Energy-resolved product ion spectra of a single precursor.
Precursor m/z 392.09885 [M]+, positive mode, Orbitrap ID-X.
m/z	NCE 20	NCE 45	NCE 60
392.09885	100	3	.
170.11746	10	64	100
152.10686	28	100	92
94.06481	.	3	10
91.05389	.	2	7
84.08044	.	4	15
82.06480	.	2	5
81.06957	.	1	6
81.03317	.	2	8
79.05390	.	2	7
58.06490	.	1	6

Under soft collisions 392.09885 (C19H22NO4S2+) leads; under hard collisions 170.11746 (C9H16NO2+) leads.
Q: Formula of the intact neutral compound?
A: C19H22NO4S2+
Q: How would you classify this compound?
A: Morpholines
Q: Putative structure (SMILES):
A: C[N+]1(C)C2CC(OC(=O)C(O)(c3cccs3)c3cccs3)CC1C1OC12
Q: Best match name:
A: Tiotropium
